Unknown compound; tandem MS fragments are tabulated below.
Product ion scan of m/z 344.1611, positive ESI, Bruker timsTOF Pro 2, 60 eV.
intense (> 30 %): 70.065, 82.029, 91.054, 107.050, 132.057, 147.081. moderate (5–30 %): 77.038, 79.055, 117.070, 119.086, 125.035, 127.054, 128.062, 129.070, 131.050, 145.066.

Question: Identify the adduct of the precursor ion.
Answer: [M+H]+
Question: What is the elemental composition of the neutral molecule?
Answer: C18H21N3O4
Question: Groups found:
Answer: amide; benzene ring; pyrrolidine; pyrimidine
Question: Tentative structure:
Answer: CCOc1ccc(C2CCCN2C(=O)Cn2ccc(=O)[nH]c2=O)cc1
